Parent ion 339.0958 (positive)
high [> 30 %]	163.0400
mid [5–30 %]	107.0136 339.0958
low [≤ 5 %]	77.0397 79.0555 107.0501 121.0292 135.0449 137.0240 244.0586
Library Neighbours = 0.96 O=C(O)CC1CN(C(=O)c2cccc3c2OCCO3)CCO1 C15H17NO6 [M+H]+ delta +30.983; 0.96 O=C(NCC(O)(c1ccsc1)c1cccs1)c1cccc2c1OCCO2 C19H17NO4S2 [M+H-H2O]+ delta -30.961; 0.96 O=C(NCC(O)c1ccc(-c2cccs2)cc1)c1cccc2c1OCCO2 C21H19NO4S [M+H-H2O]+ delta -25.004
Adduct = [M+H]+
Formula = C16H13F3N2O3
Precursor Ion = C16H14F3N2O3+
Rdbe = 10
Smiles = O=C(c1cccc2c1OCCO2)N(CC(F)(F)F)c1ccccn1
Instrument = Bruker timsTOF Pro 2
Collision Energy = stepped 20/40/60 eV
Ccs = 167.8
